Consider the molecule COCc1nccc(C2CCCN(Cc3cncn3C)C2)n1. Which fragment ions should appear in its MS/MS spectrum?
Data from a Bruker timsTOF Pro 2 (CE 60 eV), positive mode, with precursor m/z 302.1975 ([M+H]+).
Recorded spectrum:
high [over 30%] | 95.0608 [C5H7N2+]
mid [5 to 30%] | 83.0611 [C4H7N2+], 92.0499, 119.0610 [C7H7N2+], 151.0873 [C8H11N2O+]
low [up to 5%] | 68.0505 [C4H6N+], 145.0764 [C9H9N2+]
CCS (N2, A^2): 167.1
